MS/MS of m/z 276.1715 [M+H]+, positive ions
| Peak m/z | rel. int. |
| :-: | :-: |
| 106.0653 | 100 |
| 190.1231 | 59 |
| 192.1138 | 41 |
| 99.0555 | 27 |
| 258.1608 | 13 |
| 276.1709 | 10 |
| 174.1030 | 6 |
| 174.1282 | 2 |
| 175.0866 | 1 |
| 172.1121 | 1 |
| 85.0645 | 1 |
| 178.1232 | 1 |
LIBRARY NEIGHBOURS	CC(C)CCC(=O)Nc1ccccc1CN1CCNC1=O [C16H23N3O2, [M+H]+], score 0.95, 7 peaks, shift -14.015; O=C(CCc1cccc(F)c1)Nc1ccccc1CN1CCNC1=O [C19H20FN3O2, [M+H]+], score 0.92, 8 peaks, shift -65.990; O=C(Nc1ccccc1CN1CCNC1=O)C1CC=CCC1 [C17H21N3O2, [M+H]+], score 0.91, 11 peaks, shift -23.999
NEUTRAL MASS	275.1634
FORMULA	C15H21N3O2
SMILES	CCC(C)C(=O)Nc1ccccc1CN1CCNC1=O
INSTRUMENT	Bruker timsTOF Pro 2
COLLISION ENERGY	20 eV
CCS	163.4
